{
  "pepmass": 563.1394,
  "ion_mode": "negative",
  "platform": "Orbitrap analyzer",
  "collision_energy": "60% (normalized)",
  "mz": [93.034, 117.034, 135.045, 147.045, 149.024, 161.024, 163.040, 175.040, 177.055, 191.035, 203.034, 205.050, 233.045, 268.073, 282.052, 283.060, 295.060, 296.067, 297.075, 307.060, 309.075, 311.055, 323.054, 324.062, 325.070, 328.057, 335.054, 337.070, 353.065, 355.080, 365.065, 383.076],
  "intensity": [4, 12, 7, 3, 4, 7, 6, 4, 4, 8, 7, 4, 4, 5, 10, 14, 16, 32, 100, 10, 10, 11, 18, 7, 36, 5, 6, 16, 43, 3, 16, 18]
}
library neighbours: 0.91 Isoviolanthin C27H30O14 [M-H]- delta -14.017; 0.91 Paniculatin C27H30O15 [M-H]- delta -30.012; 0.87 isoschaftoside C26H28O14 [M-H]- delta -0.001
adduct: [M-H]-
candidate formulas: C19H29Cl2F3N6O6 (-1.9 ppm), C26H28O14 (-2.2 ppm), C22H28Cl2F6N4O2 (-4.7 ppm), C28H25ClF4N2O4 (+4.9 ppm); 382 CHNOPSFCl formulas within 5 ppm
formula: C26H28O14
fragments: 383.076 C20H15O8-; 353.065 C19H13O7-; 325.070 C18H13O6-; 297.075 C17H13O5-; 296.067 C17H12O5-
neutral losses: C6H12O6 (a hexose) to 383.076
np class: Shikimates and Phenylpropanoids > Flavonoids > Flavones
smiles: O=c1cc(-c2ccc(O)cc2)oc2c(C3OCC(O)C(O)C3O)c(O)c(C3OC(CO)C(O)C(O)C3O)c(O)c12
name: Schaftoside
reported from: Passiflora incarnata, Vitex polygama, Vitex lucens, among others
